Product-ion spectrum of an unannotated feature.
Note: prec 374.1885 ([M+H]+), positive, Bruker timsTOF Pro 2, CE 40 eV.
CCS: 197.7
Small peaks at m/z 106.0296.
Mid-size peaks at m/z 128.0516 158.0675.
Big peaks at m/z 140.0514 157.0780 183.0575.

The [M+H]+ assignment implies a neutral mass of 374.1885 - 1.0073 = 373.1812 Da.
For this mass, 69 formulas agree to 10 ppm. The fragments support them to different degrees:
C17H25F2N3O4 -0.2 ppm, 100%
C13H24FN9OS +1.0 ppm, 100%
C20H24FN3O3 +2.8 ppm, 100%
C14H26F3N3O5 -3.3 ppm, 100%
C10H22F3N9O3 +3.9 ppm, 100%
Same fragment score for C20H24FN3O3 and C17H25F2N3O4; reported formula C20H24FN3O3 (error +2.8 ppm, RDBE 10).
Fragments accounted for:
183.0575 C8H8FN2O2+, loss of C12H17NO
157.0780 C7H10FN2O+, loss of C13H15NO2
140.0514 C7H7FNO+, loss of C13H18N2O2
128.0516 C6H7FNO+, loss of C14H18N2O2
Matched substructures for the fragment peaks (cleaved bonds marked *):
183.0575 *C(=O)NCc1nccc(OC)c1F
157.0780 *NCc1nccc(OC)c1F
140.0514 *Cc1nccc(OC)c1F
128.0516 *c1nccc(OC)c1F
Record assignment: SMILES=c1cccc(OC2CC(NC(=O)NCc3nccc(OC)c3F)C2(C)C)c1; formula=C20H24FN3O3
